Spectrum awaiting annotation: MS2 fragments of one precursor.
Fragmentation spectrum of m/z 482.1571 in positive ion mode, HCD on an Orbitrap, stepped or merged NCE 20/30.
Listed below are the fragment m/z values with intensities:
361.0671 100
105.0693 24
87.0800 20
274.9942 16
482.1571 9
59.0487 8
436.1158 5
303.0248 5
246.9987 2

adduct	[M+H]+
neutral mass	481.1494
precursor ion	C25H28N3O3S2+
fragments	361.0671 C17H17N2O3S2+, 303.0248 C14H11N2O2S2+, 274.9942 C12H7N2O2S2+, 105.0693 C8H9+, 87.0800 C5H11O+, 59.0487 C3H7O+
formula	C25H27N3O3S2
rdbe	14
groups	amide, thioether, benzene ring, thiophene, pyrimidine
smiles	CCOCCCn1c(SCC(=O)NCc2ccc(C)cc2)nc2c(sc3ccccc32)c1=O
